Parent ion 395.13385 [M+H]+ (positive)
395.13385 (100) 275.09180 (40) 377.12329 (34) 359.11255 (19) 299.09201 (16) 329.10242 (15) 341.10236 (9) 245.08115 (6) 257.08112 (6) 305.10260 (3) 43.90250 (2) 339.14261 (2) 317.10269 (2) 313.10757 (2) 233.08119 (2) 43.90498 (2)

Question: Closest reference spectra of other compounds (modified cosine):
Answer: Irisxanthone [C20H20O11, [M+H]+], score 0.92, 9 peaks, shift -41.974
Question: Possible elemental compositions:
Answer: C19H22O9 (+0.5 ppm), C9H19F4N8O3P (+3.0 ppm), C23H20ClFN2O (+4.5 ppm); 84 CHNOPSFCl formulas within 5 ppm
Question: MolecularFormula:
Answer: C19H22O9
Question: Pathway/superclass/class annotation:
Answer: Polyketides / Chromanes
Question: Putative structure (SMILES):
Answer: CC(=O)Cc1cc(=O)c2c(C)cc(O)c(C3OC(CO)C(O)C(O)C3O)c2o1
Question: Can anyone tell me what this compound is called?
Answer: Aloeresin B
Question: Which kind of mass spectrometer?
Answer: Orbitrap ID-X
Question: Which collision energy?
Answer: NCE 20%
